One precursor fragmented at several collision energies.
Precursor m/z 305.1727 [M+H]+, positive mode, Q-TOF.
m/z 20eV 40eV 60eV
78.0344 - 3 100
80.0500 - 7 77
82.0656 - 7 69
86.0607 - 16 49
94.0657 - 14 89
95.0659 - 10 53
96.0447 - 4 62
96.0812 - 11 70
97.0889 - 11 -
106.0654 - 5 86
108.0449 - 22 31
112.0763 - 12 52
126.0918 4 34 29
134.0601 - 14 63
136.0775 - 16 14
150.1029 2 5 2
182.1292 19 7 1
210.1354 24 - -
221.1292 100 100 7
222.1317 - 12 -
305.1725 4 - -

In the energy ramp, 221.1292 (C12H17N2O2+) starts as the base peak and 78.0344 (C5H4N+) ends as it.
So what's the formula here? C14H20N6O2. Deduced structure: c1ccncc1OCC1CC(OC)CN1Cc1nnnn1C.
